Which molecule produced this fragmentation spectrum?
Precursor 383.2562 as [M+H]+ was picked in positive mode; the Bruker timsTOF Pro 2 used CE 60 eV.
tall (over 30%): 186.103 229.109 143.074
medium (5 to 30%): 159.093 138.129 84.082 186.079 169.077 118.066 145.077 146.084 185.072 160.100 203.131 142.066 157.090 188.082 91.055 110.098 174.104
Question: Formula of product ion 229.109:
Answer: C12H13N4O+
Question: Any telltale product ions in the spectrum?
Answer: 84.082 = tetrahydropyridinium (piperidine type)
Question: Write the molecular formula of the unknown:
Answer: C21H30N6O
Question: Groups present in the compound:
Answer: tertiary amine, urea, pyridine, piperidine, pyrazole
Question: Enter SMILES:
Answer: Cc1cc(C)n(-c2ccc(CNC(=O)NC3CCN(CC4CC4)CC3)cn2)n1
